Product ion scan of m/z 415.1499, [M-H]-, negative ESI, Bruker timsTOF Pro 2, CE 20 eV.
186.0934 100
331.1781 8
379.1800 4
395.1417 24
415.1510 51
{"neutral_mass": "416.1570", "candidate_formulas": "C22H25FN2O3S (+0.4 ppm), C20H30FO4PS (-3.5 ppm), C14H22ClFN10O2 (-6.7 ppm), C14H27Cl2F5N4 (+9.3 ppm); 169 CHNOPSFCl formulas within 10 ppm", "formula": "C22H25FN2O3S", "fragments": "395.1417 C22H23N2O3S-", "neutral_losses": "FH (hydrogen fluoride) to 395.1417", "name": "2-[1-(2-fluorophenyl)cyclopentanecarbonyl]-N-methyl-1,2,3,4-tetrahydroisoquinoline-5-sulfonamide", "smiles": "CNS(=O)(=O)c1cccc2c1CCN(C(=O)C1(c3ccccc3F)CCCC1)C2"}
